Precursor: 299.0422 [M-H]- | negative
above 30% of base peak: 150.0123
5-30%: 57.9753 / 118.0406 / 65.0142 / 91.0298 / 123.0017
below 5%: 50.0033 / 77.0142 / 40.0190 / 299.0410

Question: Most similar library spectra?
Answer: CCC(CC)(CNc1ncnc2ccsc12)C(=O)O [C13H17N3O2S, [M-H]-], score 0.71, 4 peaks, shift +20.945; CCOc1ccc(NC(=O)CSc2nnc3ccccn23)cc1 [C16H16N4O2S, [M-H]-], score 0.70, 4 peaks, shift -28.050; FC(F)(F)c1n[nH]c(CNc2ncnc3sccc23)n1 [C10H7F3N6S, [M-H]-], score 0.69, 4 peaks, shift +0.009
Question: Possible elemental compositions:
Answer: C19H6F2N2 (-1.4 ppm), C13H16O4S2 (+1.6 ppm), C7H13ClF4N2O4 (-1.7 ppm), C14H12N4S2 (-2.9 ppm); 30 CHNOPSFCl formulas within 5 ppm
Question: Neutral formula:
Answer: C14H12N4S2
Question: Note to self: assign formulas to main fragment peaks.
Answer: 150.0123 C6H4N3S-; 57.9753 CNS-
Question: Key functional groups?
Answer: aniline nitrogen; benzene ring
Question: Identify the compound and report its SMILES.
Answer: Cc1ccc(NC(=S)Nc2ccc3nsnc3c2)cc1
Question: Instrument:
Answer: Orbitrap ID-X, MSn scans merged into one pseudo-MS2
Question: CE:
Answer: NCE 15/20/40/60 merged
